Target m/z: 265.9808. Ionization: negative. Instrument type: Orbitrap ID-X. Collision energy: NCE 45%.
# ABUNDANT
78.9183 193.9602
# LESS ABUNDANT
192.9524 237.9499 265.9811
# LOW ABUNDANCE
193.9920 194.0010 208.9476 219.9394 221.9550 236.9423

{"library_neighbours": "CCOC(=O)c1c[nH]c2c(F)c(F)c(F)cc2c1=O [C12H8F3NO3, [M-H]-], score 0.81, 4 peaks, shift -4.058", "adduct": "[M-H]-", "formula": "C11H10BrNO2", "rdbe": "7", "class": "Organoheterocyclic compounds > Indoles and derivatives", "groups": "ester; benzene ring; indole; aryl bromide", "smiles": "CCOC(=O)c1c[nH]c2cc(Br)ccc12", "name": "ethyl 6-bromo-1H-indole-3-carboxylate", "reported_from": "Iotrochota purpurea"}
